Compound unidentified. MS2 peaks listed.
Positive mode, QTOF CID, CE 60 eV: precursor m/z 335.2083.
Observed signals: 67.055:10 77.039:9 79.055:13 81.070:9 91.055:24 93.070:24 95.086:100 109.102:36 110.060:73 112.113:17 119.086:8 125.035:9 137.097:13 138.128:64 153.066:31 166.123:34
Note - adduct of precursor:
[M+H]+
Composition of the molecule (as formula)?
C17H26N4O3
2D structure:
c1(=O)[nH]c(=O)n(CC)cc1CNC(=O)C1CNCC12CCCCC2
Assigned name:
N-[(1-ethyl-2,4-dioxo-1,2,3,4-tetrahydropyrimidin-5-yl)methyl]-2-azaspiro[4.5]decane-4-carboxamide
